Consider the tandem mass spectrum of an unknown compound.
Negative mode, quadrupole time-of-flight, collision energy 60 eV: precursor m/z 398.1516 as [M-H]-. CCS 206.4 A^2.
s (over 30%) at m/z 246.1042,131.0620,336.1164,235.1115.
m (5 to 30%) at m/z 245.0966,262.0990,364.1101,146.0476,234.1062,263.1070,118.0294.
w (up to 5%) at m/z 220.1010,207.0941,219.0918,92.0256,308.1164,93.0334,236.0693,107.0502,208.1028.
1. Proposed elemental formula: C24H21N3O3
2. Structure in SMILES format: c1cc2nc(-c3cc(C)ccc3NC(=O)c3cccc(OC)c3)c(O)nc2cc1C
3. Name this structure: N-[2-(3-hydroxy-6-methylquinoxalin-2-yl)-4-methylphenyl]-3-methoxybenzamide
